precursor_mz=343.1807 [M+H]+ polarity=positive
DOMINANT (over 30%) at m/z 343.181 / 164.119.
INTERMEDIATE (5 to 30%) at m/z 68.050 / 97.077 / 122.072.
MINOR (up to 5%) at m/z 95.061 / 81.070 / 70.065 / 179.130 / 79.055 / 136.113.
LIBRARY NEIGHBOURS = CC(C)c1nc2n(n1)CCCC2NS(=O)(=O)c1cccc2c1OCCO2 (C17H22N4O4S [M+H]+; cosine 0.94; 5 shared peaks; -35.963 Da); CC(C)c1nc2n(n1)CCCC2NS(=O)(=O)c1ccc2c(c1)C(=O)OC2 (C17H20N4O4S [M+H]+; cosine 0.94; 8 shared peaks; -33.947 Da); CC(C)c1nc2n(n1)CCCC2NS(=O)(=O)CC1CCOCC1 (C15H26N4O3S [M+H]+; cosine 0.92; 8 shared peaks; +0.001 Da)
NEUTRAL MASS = 342.1726
CANDIDATE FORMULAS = C16H32Cl2O3 (+1.7 ppm), C15H26N4O3S (+2.5 ppm), C20H23FN2O2 (-2.7 ppm); 44 CHNOPSFCl formulas within 10 ppm
FORMULA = C15H26N4O3S
GROUPS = sulfonamide
SMILES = CC(C)c1nc2n(n1)CCCC2NS(=O)(=O)CC1CCCCO1
INSTRUMENT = Bruker timsTOF Pro 2
COLLISION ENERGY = 20/40/60 eV combined
CCS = 180.5
